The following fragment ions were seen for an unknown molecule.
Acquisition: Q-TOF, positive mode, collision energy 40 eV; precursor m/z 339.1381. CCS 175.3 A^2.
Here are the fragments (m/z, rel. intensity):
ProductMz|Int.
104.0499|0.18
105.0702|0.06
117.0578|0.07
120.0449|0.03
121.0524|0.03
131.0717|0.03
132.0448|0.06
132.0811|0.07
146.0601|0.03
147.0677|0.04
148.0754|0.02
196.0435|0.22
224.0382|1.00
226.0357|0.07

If [M+H]+ is correct, the neutral compound is 339.1381 - 1.0073 = 338.1308 Da.
Accurate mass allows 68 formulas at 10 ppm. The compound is C16H22N2O4S (+2.4 ppm, 7 rings plus double bonds).
Taking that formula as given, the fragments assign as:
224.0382 C10H10NO3S+, loss of C6H13NO
196.0435 C9H10NO2S+, loss of C7H13NO2
147.0677 C9H9NO+, loss of C7H14NO3S
132.0811 C9H10N+, loss of C7H13NO4S
132.0448 C8H6NO+, loss of C8H17NO3S
117.0578 C8H7N+, loss of C8H16NO4S
104.0499 C7H6N+, loss of C9H17NO4S
The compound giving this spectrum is 2-[3-(2,5-dimethylmorpholine-4-carbonyl)phenyl]-1lambda6,2-thiazolidine-1,1-dione, C16H22N2O4S, SMILES c1ccc(C(=O)N2CC(C)OCC2C)cc1N1CCCS1(=O)=O.
